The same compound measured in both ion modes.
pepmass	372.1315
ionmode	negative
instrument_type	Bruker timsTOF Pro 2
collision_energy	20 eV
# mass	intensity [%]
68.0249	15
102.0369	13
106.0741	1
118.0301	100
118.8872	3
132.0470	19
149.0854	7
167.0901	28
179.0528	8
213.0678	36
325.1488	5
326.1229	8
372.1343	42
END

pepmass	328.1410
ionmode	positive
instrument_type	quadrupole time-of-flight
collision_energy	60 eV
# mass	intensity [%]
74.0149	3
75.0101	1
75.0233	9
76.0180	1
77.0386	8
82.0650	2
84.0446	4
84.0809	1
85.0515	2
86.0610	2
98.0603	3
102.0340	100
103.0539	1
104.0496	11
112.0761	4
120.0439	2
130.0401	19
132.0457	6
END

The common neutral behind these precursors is 327.1333 from 372.1315 as [M+HCOO]-; 327.1337 from 328.1410 as [M+H]+.
What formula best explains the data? C16H17N5O3. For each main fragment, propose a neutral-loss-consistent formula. from the [M+H]+ precursor, 132.0457 C8H6NO+; 104.0496 C7H6N+; 102.0340 C7H4N+; 77.0386 C6H5+; 75.0233 C6H3+. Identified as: 4-(2-oxo-2-{2-[(1H-1,2,3-triazol-1-yl)methyl]morpholin-4-yl}ethoxy)benzonitrile. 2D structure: N#Cc1ccc(OCC(=O)N2CCOC(Cn3ccnn3)C2)cc1.
